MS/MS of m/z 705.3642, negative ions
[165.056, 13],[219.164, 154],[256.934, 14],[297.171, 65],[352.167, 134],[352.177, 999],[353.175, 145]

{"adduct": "[2M-H]-", "formula": "C19H23N5O2", "precursor_ion": "C38H45N10O4-", "fragments": "352.177 C19H22N5O2-; 297.171 C17H21N4O-", "smiles": "Cc1oc(C#N)cc1C(=O)N1CC(c2nc(C(C)C)n[nH]2)C(C2CC2)C1", "instrument": "Bruker timsTOF Pro 2", "collision_energy": "20/40/60 eV combined", "ccs": "261.9"}
